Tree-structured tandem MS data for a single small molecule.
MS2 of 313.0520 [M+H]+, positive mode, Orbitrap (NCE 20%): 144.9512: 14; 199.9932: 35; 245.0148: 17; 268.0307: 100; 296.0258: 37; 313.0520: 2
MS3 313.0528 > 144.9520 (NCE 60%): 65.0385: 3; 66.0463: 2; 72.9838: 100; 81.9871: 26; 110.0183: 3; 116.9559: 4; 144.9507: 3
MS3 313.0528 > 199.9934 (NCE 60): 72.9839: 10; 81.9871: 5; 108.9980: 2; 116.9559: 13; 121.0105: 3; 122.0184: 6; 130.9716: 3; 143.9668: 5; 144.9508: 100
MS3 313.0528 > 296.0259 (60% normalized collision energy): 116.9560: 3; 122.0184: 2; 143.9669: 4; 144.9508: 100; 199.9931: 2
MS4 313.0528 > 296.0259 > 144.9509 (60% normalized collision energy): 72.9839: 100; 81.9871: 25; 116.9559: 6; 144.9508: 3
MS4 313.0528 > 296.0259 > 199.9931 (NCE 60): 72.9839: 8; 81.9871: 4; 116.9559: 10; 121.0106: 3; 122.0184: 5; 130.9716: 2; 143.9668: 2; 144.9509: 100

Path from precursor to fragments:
C12H14ClN4O2S+ -(C7H12N4O)-> C5H2ClOS+
C12H14ClN4O2S+ -(C4H7N3O)-> C8H7ClNOS+
C12H14ClN4O2S+ -(H3N)-> C12H11ClN3O2S+ -(C7H9N3O)-> C5H2ClOS+
C12H14ClN4O2S+ -(H3N)-> C12H11ClN3O2S+ -(C4H4N2O)-> C8H7ClNOS+
Question: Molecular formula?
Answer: C12H13ClN4O2S
Question: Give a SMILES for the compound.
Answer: CC(Cn1cccn1)(NC(=O)c1cscc1Cl)C(N)=O
Question: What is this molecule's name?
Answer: 2-[(4-chlorothiophen-3-yl)formamido]-2-methyl-3-(1H-pyrazol-1-yl)propanamide
